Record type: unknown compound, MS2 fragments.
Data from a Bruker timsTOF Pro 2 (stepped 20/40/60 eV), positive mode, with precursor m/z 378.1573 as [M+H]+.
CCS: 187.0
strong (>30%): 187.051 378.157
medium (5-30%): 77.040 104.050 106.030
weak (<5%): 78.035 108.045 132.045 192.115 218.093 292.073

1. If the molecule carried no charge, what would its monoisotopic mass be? 377.1488
2. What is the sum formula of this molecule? C20H19N5O3
3. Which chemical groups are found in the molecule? amide; phenol; benzene ring; pyridine; piperazine; pyrazole
4. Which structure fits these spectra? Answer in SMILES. O=C(c1cccnc1)N1CCN(C(=O)c2nn(-c3ccccc3)cc2O)CC1
